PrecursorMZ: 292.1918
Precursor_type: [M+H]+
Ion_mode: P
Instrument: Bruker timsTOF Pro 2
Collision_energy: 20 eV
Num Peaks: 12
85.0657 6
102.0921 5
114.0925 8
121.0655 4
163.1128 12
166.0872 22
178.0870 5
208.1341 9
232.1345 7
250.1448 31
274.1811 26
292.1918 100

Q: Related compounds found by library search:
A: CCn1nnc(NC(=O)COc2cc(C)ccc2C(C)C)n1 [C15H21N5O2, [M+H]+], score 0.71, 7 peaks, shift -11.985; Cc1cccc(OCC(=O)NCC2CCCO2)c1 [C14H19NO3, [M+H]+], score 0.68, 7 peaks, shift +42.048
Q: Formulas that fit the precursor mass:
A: C17H25NO3 (+3.7 ppm), C15H22FN5 (-4.8 ppm), C12H26ClN5O (+6.6 ppm), C14H29NO3S (-7.9 ppm), C12H23F2N5O (-8.7 ppm); 10 CHNOPSFCl formulas within 10 ppm
Q: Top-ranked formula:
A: C17H25NO3
Q: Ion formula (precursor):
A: C17H26NO3+
Q: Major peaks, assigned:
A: 274.1811 C17H24NO2+, 250.1448 C14H20NO3+, 208.1341 C12H18NO2+, 166.0872 C9H12NO2+, 163.1128 C11H15O+
Q: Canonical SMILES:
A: Cc1cc(OCC(=O)NCC2CCCO2)ccc1C(C)C
